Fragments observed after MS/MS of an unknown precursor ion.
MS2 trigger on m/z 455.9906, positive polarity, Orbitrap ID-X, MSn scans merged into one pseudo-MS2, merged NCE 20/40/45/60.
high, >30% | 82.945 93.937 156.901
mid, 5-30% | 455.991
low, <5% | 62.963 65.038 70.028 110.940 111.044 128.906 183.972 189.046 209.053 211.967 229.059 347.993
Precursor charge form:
[M+H]+
Theoretical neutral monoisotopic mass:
454.9818
Any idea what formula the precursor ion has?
C16H12Cl3F3N3O3+
What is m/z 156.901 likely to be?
C3Cl3O+
Mass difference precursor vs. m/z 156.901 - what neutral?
C13H12F3N3O2
Which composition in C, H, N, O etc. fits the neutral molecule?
C16H11Cl3F3N3O3
State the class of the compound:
Pyrazoles
Groups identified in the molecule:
ester; amide; benzene ring; pyrazole; trifluoromethyl
Deduced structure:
CCOC(=O)c1cnn(-c2ccc(NC(=O)C(Cl)=C(Cl)Cl)cc2)c1C(F)(F)F
Compound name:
Pyr3
